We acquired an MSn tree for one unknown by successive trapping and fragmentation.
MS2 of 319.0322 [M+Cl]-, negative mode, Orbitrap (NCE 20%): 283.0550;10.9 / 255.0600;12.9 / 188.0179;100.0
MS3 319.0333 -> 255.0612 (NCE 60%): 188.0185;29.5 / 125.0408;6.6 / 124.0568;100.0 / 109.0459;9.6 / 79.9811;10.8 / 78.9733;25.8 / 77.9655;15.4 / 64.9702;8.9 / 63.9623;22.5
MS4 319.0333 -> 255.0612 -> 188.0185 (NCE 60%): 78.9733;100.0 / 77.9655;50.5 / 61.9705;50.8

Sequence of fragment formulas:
C12H13ClFN2O3S- -(CHClO)-> C11H12FN2O2S- -(C4H5N)-> C7H7FNO2S-
Formula: C12H13FN2O3S
Smiles: Cc1c(F)cccc1S(=O)(=O)NCCc1cnoc1
